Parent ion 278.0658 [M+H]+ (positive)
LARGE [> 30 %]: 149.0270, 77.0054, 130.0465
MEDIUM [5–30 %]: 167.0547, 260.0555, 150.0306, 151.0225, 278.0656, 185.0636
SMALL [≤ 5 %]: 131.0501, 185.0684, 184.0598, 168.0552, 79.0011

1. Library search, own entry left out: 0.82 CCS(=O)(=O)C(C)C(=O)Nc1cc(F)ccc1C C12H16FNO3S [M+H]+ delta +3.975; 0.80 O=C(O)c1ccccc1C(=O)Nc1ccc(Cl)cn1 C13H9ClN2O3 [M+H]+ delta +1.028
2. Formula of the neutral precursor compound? C11H13F2NO3S
3. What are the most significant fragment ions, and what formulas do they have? 260.0555 C11H12F2NO2S+, 149.0270 C5H9O3S+, 130.0465 C6H6F2N+, 77.0054 C2H5OS+
4. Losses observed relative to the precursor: H2O (water) to 260.0555
5. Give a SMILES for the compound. CCS(=O)(=O)C(C)C(=O)Nc1ccc(F)c(F)c1
6. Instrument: Bruker timsTOF Pro 2
7. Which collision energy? 20 eV
8. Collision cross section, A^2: 156.3
